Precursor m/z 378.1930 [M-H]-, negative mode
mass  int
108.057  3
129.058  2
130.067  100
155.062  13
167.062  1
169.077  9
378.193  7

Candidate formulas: C21H25N5O2 (-1.4 ppm), C15H31Cl2N7 (-4.0 ppm), C15H30ClN5O4 (+4.3 ppm), C20H30ClN3O2 (-6.3 ppm), C16H30F5NOS (+9.1 ppm); 42 CHNOPSFCl formulas within 10 ppm
What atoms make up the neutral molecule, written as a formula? C21H25N5O2
Which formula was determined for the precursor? C21H24N5O2-
What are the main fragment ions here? 169.077 C11H9N2-; 155.062 C10H7N2-; 130.067 C9H8N-
Structure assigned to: N-{[(2S,4S)-4-methoxy-1-(6-methylpyrimidin-4-yl)pyrrolidin-2-yl]methyl}-2-methyl-1H-indole-3-carboxamide
What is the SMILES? COC1CC(CNC(=O)c2c(C)[nH]c3ccccc23)N(c2cc(C)ncn2)C1
Which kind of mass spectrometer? Bruker timsTOF Pro 2
Collision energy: 40 eV
Collision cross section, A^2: 198.2
